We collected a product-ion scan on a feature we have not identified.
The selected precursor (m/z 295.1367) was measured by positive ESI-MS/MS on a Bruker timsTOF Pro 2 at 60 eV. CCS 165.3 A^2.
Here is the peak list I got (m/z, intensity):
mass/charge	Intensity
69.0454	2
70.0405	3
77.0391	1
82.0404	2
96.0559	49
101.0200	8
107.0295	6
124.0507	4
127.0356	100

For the [M+H]+ case the neutral comes to 295.1367 - 1.0073 = 294.1294 Da.
Accurate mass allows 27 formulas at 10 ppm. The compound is C14H16F2N4O (+0.7 ppm, 8 rings plus double bonds).
Can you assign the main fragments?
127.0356 C7H5F2+, loss of C7H12N4O
124.0507 C5H6N3O+, loss of C9H11F2N
107.0295 C7H4F+, loss of C7H13FN4O
96.0559 C4H6N3+, loss of C10H11F2NO
Fragment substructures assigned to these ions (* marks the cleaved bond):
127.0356 *Cc1c(F)cccc1F
124.0507 *C(=O)CCc1nnc[nH]1
96.0559 *CCc1nnc[nH]1
Verdict: N-[(2,6-difluorophenyl)methyl]-N-ethyl-3-(4H-1,2,4-triazol-3-yl)propanamide, formula C14H16F2N4O, SMILES CCN(Cc1c(F)cccc1F)C(=O)CCc1nnc[nH]1.
